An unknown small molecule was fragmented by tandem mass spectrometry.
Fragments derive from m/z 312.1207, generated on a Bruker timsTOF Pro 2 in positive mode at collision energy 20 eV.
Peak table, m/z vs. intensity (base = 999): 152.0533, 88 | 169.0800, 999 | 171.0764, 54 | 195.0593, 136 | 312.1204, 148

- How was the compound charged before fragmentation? [M+H]+
- Which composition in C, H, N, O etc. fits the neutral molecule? C14H21N3OS2
- SMILES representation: N(CC1CCSC1)C(=O)N1CCCC1c1csc(C)n1
